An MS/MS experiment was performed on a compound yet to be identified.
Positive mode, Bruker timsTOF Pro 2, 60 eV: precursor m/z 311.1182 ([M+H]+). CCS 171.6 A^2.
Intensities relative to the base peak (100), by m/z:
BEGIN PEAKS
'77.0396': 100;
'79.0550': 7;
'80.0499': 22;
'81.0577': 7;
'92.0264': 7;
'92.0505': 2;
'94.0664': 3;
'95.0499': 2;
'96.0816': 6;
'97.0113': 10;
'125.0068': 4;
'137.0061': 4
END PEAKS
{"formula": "C13H18N4O3S", "smiles": "CCCn1cc(CNS(=O)(=O)c2ccccc2OC)nn1", "name": "2-methoxy-N-[(1-propyl-1H-1,2,3-triazol-4-yl)methyl]benzene-1-sulfonamide"}
